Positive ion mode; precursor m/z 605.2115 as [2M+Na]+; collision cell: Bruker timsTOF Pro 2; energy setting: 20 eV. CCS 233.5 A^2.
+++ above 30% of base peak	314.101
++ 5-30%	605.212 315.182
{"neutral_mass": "291.1107", "formula": "C15H17NO5"}
